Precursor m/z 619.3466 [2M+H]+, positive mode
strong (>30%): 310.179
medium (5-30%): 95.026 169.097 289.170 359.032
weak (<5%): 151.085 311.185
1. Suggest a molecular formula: C15H23N3O4
2. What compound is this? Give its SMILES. COC1CC(CC(=O)O)N(C(=O)c2cnn(C(C)(C)C)c2)C1
3. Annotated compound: 2-[1-(1-tert-butyl-1H-pyrazole-4-carbonyl)-4-methoxypyrrolidin-2-yl]acetic acid
4. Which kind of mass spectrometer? Bruker timsTOF Pro 2
5. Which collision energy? 20/40/60 eV combined
6. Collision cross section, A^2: 234.6
